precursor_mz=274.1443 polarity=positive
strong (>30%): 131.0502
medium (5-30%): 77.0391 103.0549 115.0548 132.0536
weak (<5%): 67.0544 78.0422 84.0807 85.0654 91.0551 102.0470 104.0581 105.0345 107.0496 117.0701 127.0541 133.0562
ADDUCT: [M+H]+
NEUTRAL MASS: 273.1365
CANDIDATE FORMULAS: C16H19NO3 (+1.9 ppm), C11H20ClN5O (+5.1 ppm), C10H20N5O2P (+5.7 ppm); 13 CHNOPSFCl formulas within 10 ppm
FORMULA: C16H19NO3
SMILES: O=C(CCc1cc2ccccc2o1)NCC1CCCO1
INSTRUMENT: Bruker timsTOF Pro 2
COLLISION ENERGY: 60 eV
CCS: 159.7
